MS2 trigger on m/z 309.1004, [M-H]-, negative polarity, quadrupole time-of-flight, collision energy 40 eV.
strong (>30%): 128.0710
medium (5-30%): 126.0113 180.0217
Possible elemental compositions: C10H20Cl2N6O (+0.4 ppm), C15H19ClN2O3 (-2.4 ppm), C7H17F3N4O6 (-7.6 ppm); 45 CHNOPSFCl formulas within 10 ppm
What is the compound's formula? C15H19ClN2O3
What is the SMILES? CC1(C(=O)O)CCCN1CCC(=O)Nc1ccc(Cl)cc1
